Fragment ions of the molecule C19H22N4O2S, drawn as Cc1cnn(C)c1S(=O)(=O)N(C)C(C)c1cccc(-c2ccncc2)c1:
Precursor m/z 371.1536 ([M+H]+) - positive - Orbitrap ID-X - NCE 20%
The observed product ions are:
371.153: 100 (C19H23N4O2S+)
197.108: 3 (C13H13N2+)
190.065: 10 (C6H12N3O2S+)
182.097: 7 (C13H12N+)
